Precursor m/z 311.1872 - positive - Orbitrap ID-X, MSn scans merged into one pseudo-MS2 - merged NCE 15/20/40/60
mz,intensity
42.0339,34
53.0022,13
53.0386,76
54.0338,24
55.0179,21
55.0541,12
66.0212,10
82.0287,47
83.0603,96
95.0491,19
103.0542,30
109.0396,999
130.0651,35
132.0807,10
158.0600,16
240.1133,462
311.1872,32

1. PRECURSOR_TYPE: [M+H]+
2. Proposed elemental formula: C18H22N4O
3. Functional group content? amide; secondary amine; benzene ring; pyrazole
4. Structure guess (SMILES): Cn1cc(C(=O)Nc2ccc(C3CC3NCC3CC3)cc2)cn1
